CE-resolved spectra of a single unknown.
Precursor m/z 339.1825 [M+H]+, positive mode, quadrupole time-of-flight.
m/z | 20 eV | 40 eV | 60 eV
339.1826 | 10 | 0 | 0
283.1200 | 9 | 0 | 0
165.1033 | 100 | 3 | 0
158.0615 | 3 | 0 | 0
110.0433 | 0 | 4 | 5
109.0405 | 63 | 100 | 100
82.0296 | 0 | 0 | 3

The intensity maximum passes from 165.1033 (C9H13N2O+) at low energy to 109.0405 (C5H5N2O+) at high energy.
Question: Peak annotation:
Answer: 165.1033 C9H13N2O+; 109.0405 C5H5N2O+
Question: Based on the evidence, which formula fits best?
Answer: C19H22N4O2
Question: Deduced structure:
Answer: CC(C)(C)n1ncc(C(=O)NCc2ncc(-c3ccccc3)o2)c1C
